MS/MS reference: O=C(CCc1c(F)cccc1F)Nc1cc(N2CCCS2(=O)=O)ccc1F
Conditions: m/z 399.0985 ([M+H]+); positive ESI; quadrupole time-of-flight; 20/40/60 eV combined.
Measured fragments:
[
139.0676 47%;
141.0521 13%;
145.0771 14%;
165.0833 21%;
231.0606 38%;
307.1063 11% "C16H14F3N2O+";
399.0998 100% "C18H18F3N2O3S+"
]
